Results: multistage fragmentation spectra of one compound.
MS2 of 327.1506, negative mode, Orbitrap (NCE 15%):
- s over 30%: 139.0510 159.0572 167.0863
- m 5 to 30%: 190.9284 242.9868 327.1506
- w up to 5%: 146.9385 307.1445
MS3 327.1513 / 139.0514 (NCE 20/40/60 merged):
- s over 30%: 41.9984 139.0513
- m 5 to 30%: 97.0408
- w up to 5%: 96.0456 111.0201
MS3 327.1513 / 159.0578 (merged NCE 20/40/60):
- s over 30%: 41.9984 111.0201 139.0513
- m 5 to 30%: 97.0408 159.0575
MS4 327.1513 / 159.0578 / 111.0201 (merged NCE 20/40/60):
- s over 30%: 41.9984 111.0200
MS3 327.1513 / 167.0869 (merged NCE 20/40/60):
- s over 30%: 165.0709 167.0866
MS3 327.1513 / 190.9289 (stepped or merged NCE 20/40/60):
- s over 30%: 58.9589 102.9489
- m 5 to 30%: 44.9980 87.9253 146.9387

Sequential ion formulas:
C19H20FN2O2-, minus C13H13F gives C6H7N2O2-
C19H20FN2O2-, minus C13H12 gives C6H8FN2O2-, minus C2H5F gives C4H3N2O2-
C19H20FN2O2-, minus C6H9FN2O2 gives C13H11-
- Precursor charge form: [M-H]-
- Deduce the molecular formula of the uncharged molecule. C19H21FN2O2
- Structure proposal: CC(NC(=O)C(c1ccccc1)c1ccccc1)C(=O)NCCF
